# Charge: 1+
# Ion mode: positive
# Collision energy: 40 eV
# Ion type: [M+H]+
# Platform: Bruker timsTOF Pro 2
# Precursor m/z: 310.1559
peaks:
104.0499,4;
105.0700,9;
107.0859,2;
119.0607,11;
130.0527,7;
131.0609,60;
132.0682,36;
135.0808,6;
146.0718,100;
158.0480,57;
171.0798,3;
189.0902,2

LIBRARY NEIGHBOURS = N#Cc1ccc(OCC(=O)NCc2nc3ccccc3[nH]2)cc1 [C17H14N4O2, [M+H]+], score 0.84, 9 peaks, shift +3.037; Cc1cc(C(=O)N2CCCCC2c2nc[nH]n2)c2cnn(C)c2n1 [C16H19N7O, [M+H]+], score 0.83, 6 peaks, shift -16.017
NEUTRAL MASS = 309.1477
FORMULA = C18H19N3O2
GROUPS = amide, benzene ring, imidazole
SMILES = Cc1cccc(C)c1OCC(=O)NCc1nc2ccccc2[nH]1
